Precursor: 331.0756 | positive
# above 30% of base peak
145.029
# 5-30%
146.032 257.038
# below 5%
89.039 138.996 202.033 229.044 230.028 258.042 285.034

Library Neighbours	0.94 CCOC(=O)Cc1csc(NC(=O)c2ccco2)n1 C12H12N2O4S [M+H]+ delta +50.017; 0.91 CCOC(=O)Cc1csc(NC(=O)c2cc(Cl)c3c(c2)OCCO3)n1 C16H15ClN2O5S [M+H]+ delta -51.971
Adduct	[M+H]+
Neutral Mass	330.0674
Formula	C16H14N2O4S
Fragments	257.038 C13H9N2O2S+, 145.029 C9H5O2+, 89.039 C7H5+
Groups	ester; amide; benzene ring; furan; thiazole
Smiles	CCOC(=O)Cc1csc(NC(=O)c2cc3ccccc3o2)n1
Instrument	Bruker timsTOF Pro 2
Collision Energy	40 eV
Ccs	180.0
